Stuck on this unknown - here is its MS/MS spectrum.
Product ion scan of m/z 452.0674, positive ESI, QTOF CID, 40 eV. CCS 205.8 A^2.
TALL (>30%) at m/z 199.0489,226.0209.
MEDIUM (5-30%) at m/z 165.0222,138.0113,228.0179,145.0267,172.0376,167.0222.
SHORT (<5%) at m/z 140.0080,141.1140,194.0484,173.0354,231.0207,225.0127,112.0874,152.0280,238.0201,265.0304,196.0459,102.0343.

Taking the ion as [M+H]+, the neutral mass is 452.0674 - 1.0073 = 451.0601 Da.
Mass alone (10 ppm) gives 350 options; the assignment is C18H13ClF3N7S, error +1.7 ppm, RDBE 14.
Peak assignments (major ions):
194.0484 C9H9ClN3+, loss of C9H5F3N4S
145.0267 C7H4F3+, loss of C11H10ClN7S
Which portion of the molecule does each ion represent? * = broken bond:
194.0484 *c1nnc(-c2ccccc2Cl)n1C
145.0267 *c1ccc(C(F)(F)F)cc1
Structure: n1nc(-c2ccccc2Cl)n(C)c1SCc1nnnn1-c1ccc(C(F)(F)F)cc1 (C18H13ClF3N7S).
